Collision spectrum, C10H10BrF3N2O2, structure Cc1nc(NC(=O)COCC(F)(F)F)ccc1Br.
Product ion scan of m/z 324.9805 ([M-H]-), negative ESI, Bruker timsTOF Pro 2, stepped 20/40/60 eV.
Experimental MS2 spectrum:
1) mass 68.9959; height 0.03
2) mass 78.9188; height 0.59
3) mass 78.9992; height 0.09
4) mass 139.0000; height 0.03
5) mass 184.9712; height 0.46
6) mass 224.9649; height 0.05
7) mass 236.9655; height 0.06
8) mass 240.9636; height 0.02
9) mass 264.9620; height 0.11
10) mass 284.9690; height 0.02
11) mass 304.9737; height 0.17
12) mass 324.9806; height 1.00
